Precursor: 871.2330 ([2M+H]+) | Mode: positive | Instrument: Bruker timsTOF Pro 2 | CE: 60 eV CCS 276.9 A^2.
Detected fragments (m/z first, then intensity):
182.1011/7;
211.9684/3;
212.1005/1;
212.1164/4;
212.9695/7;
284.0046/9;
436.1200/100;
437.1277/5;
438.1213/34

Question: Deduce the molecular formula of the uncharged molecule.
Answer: C21H23Cl2N3O3
Question: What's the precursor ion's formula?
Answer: C42H47Cl4N6O6+
Question: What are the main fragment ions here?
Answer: 211.9684 C9H4Cl2NO+
Question: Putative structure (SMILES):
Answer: C1NC(=O)CC12CCN(C(=O)c1c(-c3c(Cl)cccc3Cl)noc1CCC)CC2
